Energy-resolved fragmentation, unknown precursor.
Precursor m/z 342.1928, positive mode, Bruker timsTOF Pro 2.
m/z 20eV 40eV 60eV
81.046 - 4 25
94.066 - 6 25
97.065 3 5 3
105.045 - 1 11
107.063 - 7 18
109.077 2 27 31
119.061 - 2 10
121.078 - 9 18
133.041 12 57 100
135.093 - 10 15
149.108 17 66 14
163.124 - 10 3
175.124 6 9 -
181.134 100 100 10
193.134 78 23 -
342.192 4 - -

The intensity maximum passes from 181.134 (C10H17N2O+) at low energy to 133.041 (C7H5N2O+) at high energy.
- How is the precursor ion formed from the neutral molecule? [M+H]+
- Assigned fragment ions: 193.134 C11H17N2O+; 181.134 C10H17N2O+; 149.108 C9H13N2+; 135.093 C8H11N2+; 133.041 C7H5N2O+; 121.078 C7H9N2+; 119.061 C7H7N2+; 109.077 C6H9N2+
- Molecular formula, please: C18H23N5O2
- Propose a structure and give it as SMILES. CCn1cc(C2OCCCC2CNC(=O)c2cc(C#N)[nH]c2C)cn1
